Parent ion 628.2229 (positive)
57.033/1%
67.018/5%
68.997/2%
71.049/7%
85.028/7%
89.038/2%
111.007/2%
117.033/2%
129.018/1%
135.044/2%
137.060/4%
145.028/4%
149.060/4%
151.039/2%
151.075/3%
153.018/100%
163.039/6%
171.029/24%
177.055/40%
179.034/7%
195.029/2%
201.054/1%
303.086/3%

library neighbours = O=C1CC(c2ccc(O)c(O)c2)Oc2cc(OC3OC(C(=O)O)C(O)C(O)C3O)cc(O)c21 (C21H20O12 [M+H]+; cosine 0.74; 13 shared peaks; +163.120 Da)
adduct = [M+NH4]+
candidate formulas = C31H30ClF3N6S (-0.4 ppm), C28H34O15 (-1.1 ppm), C23H31N8O10P (-1.6 ppm), C35H37Cl2FO2S (+2.5 ppm); 454 CHNOPSFCl formulas within 5 ppm
formula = C28H34O15
precursor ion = C28H38NO15+
fragments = 177.055 C10H9O3+, 171.029 C7H7O5+, 153.018 C7H5O4+
rdbe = 12
class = Flavonoid glycosides
np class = Shikimates and Phenylpropanoids / Flavonoids
smiles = COc1ccc(C2CC(=O)c3c(O)cc(OC4OC(COC5OC(C)C(O)C(O)C5O)C(O)C(O)C4O)cc3O2)cc1O
name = hesperidin
reported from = Citrus reticulata, Citrus deliciosa, Citrus unshiu, among others
instrument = Orbitrap ID-X
collision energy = 60% (normalized)
